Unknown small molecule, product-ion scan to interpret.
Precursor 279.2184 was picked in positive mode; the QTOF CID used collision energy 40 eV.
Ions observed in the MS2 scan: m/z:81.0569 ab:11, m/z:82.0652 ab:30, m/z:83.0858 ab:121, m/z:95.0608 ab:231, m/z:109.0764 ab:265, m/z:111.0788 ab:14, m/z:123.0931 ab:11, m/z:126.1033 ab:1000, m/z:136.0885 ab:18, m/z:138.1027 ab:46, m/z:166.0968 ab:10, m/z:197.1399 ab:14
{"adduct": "[M+H]+", "neutral_mass": "278.2107", "formula": "C15H26N4O", "smiles": "Cc1nn(C)c(C)c1NC(=O)CN(C)C1CCCCC1", "name": "2-[cyclohexyl(methyl)amino]-N-(1,3,5-trimethyl-1H-pyrazol-4-yl)acetamide"}
